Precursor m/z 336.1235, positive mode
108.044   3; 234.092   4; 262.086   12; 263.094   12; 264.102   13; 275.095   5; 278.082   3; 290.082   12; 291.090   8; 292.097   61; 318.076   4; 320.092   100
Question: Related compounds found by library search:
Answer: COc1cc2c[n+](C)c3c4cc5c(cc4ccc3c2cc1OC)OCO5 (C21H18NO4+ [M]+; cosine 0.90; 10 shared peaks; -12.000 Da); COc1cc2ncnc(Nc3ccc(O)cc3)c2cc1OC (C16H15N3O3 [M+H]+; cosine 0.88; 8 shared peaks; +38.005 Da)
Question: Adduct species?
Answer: [M]+
Question: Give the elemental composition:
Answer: C20H18NO4+
Question: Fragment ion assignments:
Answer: 320.092 C19H14NO4+, 292.097 C18H14NO3+, 291.090 C18H13NO3+, 290.082 C18H12NO3+, 275.095 C18H13NO2+, 264.102 C17H14NO2+, 263.094 C17H13NO2+, 262.086 C17H12NO2+
Question: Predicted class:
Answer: Alkaloids and derivatives > Protoberberine alkaloids and derivatives
Question: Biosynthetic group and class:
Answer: Alkaloids / Tyrosine alkaloids
Question: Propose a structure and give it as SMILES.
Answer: c12c(ccc3cc4[n+](cc13)CCc1cc(OC)c(OC)cc1-4)OCO2
Question: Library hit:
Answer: Epiberberine
Question: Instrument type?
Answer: Orbitrap ID-X
Question: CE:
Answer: NCE 60
